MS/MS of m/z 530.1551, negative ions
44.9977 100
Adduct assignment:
[M+HCOO]-
Candidate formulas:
C28H24FN3O2S (-0.9 ppm), C25H22F3N3O4 (+1.4 ppm), C23H27N5O3S2 (+2.8 ppm), C18H33FN3O5PS2 (-2.9 ppm), C22H23N5O8 (+4.6 ppm); 168 CHNOPSFCl formulas within 5 ppm
What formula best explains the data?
C25H22F3N3O4
Give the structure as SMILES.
COc1ccc(CCn2c(=O)c3ncccc3n(Cc3cccc(C(F)(F)F)c3)c2=O)cc1OC
Instrument:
Orbitrap ID-X
Collision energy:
20% (normalized)
